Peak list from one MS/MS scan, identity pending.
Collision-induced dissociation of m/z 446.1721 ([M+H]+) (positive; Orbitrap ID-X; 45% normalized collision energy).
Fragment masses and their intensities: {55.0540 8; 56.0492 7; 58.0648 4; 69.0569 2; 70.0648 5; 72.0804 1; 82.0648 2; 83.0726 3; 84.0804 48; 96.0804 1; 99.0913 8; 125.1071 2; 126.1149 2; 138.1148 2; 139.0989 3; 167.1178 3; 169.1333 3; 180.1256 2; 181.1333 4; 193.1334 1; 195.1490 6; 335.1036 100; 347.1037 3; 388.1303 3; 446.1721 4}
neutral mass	445.1647
formula	C20H26F3N3O3S
rdbe	8
smiles	O=C1C(N2CCCN(S(=O)(=O)c3ccccc3C(F)(F)F)CC2)CCN1CC1CC1
